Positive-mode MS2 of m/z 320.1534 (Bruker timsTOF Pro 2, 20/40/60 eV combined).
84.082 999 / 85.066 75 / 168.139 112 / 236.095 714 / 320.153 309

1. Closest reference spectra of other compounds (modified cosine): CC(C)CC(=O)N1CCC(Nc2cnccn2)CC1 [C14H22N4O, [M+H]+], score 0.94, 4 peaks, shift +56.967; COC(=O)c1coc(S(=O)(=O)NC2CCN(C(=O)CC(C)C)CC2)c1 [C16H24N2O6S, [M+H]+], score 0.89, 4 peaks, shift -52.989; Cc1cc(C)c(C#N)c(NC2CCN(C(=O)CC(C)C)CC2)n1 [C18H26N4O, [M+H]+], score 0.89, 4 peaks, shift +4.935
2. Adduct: [M+H]+
3. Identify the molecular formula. C17H22ClN3O
4. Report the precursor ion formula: C17H23ClN3O+
5. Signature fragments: 84.082 = tetrahydropyridinium (piperidine type)
6. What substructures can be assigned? amide, aniline nitrogen, nitrile, benzene ring, piperidine, aryl chloride
7. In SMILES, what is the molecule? CC(C)CC(=O)N1CCC(Nc2ccc(C#N)c(Cl)c2)CC1
